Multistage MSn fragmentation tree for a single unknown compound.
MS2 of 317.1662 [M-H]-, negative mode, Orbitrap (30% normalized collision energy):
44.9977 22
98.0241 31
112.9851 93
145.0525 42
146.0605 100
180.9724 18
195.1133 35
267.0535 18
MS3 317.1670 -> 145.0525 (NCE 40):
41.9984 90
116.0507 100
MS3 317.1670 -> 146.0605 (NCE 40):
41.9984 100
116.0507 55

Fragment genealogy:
C18H22FN2O2- -(C9H15FNO)-> C9H7NO-
C18H22FN2O2- -(C9H14FNO)-> C9H8NO-
Top-ranked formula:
C18H23FN2O2
Structure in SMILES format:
O=C1CC(C(=O)NCc2c(C)cccc2F)CN1C1CCCC1
